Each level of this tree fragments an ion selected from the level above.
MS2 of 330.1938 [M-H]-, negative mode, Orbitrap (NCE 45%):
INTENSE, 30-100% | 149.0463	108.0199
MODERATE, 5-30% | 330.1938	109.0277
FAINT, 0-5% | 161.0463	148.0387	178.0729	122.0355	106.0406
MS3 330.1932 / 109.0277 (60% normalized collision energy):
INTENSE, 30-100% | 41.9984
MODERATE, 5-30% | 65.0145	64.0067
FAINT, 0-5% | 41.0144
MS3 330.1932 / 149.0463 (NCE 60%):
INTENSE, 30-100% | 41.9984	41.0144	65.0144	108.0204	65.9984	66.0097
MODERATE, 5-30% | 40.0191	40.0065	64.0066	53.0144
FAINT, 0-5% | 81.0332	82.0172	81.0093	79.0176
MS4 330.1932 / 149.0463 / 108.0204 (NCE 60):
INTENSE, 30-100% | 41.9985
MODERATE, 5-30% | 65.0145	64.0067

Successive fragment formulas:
C17H24N5O2-, minus C11H19NO gives C6H5N4O-, minus C2H3N gives C4H2N3O-
formula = C17H25N5O2
name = (1r,4r)-N-(2-{8-oxo-7H,8H-[1,2,4]triazolo[4,3-a]pyrazin-3-yl}ethyl)-4-(propan-2-yl)cyclohexane-1-carboxamide
smiles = CC(C)C1CCC(C(=O)NCCc2nnc3c(=O)[nH]ccn23)CC1
